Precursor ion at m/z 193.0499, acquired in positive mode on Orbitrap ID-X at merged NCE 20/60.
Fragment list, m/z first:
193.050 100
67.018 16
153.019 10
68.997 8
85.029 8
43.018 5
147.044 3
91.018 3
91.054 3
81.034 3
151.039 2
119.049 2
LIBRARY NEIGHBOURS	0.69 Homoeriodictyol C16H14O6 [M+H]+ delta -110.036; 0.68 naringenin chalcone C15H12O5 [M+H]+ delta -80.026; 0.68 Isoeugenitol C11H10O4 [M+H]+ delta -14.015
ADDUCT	[M+H]+
NEUTRAL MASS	192.0423
FORMULA	C10H8O4
DIAGNOSTIC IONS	153.019 = flavonoid A-ring RDA ion (1,3A+)
NP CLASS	Polyketides / Chromanes
SMILES	c1(=O)cc(C)oc2cc(O)cc(O)c12
NAME	Noreugenin
REPORTED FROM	Schumanniophyton magnificum, Schumanniophyton problematicum, Pancratium maritimum and 1 more
